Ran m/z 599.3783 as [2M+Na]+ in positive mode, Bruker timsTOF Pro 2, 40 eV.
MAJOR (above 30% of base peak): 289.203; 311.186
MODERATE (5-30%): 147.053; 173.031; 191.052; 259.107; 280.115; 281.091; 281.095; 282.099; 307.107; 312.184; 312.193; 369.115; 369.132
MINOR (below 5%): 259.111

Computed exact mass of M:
288.1950
Identify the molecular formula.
C16H24N4O
Predicted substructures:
amide; pyridine; imidazole
Structure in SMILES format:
CCC(CC)CN(CC)C(=O)c1ccc2ncn(C)c2n1
